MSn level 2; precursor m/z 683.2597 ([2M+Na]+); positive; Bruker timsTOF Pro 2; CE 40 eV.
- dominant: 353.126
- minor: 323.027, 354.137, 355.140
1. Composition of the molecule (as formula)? C13H22N4O4S
